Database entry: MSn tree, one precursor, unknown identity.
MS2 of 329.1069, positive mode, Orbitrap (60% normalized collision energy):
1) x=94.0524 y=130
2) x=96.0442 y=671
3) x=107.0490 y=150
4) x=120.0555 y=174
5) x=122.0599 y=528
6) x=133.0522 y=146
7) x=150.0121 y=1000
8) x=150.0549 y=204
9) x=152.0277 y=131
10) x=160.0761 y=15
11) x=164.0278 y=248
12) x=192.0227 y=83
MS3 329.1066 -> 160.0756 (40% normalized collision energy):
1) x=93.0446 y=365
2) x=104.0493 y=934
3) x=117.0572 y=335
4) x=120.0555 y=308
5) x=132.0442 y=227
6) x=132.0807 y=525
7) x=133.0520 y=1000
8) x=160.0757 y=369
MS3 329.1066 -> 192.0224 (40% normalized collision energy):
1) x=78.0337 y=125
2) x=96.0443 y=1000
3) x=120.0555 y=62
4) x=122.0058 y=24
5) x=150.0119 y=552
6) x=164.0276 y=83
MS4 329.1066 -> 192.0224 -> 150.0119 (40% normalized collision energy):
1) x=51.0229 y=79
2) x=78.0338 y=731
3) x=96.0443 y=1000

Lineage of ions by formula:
C16H17N4O2S+ -(C6H7N3OS)-> C10H10NO+
C16H17N4O2S+ -(C8H11NO)-> C8H6N3OS+ -(C2H2O)-> C6H4N3S+
Question: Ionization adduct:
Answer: [M+H]+
Question: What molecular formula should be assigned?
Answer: C16H16N4O2S
Question: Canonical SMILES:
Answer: CCOc1ccc(NC(=O)CSc2nnc3ccccn23)cc1
Question: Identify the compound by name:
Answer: N-(4-ethoxyphenyl)-2-([1,2,4]triazolo[4,3-a]pyridin-3-ylsulfanyl)acetamide
